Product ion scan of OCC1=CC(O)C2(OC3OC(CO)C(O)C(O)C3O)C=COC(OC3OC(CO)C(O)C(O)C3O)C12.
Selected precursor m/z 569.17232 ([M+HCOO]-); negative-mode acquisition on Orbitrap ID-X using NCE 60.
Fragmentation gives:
-----
59.01337 100
71.01339 44
89.02394 37
101.02402 14
113.02399 11
85.02907 10
119.03451 6
151.03957 5
95.01337 4
135.04465 4
93.03412 3
181.04965 2
163.03966 2
-----
